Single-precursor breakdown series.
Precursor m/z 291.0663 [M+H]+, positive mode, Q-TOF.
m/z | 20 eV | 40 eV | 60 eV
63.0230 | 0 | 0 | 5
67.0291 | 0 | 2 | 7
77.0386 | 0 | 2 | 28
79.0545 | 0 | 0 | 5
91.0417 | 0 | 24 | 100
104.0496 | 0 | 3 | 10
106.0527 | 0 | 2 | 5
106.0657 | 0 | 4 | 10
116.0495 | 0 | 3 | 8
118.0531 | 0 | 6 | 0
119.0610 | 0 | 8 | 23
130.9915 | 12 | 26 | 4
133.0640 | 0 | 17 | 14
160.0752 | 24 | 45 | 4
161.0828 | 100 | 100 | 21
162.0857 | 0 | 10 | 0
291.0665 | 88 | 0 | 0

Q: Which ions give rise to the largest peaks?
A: 161.0828 C8H9N4+, 130.9915 C3H3N2O2S+, 77.0386 C6H5+
Q: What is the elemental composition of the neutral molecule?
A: C11H10N6O2S
Q: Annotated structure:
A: O=S(=O)(Nc1ncn(-c2ccccc2)n1)c1c[nH]cn1
